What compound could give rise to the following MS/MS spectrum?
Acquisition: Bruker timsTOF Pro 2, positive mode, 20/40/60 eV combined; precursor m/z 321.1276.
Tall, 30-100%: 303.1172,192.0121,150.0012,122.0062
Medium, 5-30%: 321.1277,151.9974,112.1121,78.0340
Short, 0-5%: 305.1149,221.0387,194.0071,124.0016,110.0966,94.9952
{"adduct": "[M+H]+", "neutral_mass": "320.1195", "precursor_ion": "C16H21N2O3S+", "fragments": "303.1172 C16H19N2O2S+, 192.0121 C9H6NO2S+, 150.0012 C7H4NOS+, 122.0062 C6H4NS+, 112.1121 C7H14N+, 78.0340 C5H4N+", "neutral_losses": "H2O (water) to 303.1172", "formula": "C16H20N2O3S", "rdbe": "8", "groups": "amide, alcohol, pyrrolidine, thiophene", "smiles": "Cc1onc(-c2cccs2)c1C(=O)N1CCC(C(C)(C)O)C1"}
